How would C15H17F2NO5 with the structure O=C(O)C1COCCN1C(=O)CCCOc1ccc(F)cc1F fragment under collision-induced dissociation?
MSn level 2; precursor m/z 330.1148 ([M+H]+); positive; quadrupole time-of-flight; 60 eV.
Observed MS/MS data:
[86.0614,999] = C4H8NO+,
[95.0304,139],
[101.0207,383] = C5H3F2+,
[109.0458,93],
[110.0171,37],
[113.0208,271] = C6H3F2+,
[115.0361,208] = C6H5F2+,
[127.0356,58] = C7H5F2+,
[129.0155,248] = C6H3F2O+,
[130.0509,99] = C5H8NO3+,
[143.0317,201] = C7H5F2O+
Collision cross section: 172.8
